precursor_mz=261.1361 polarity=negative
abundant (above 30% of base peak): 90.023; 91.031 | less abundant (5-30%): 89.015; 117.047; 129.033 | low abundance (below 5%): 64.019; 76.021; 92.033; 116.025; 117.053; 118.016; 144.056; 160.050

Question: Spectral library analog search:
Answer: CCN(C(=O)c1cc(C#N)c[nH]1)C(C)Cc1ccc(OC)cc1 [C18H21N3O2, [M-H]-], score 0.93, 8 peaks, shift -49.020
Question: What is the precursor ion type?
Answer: [M-H]-
Question: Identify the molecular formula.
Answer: C13H18N4O2
Question: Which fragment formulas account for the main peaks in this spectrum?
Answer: 118.016 C6H2N2O-; 117.047 C7H5N2-; 91.031 C5H3N2-; 90.023 C5H2N2-; 89.015 C5HN2-
Question: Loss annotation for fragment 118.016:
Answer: C7H15N2O
Question: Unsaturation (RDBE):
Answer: 7
Question: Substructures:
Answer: amide; nitrile
Question: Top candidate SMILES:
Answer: CCN(CC)C(=O)C(C)NC(=O)c1cc(C#N)c[nH]1
Question: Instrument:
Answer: Bruker timsTOF Pro 2
Question: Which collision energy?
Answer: 60 eV
Question: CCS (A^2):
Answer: 164.8
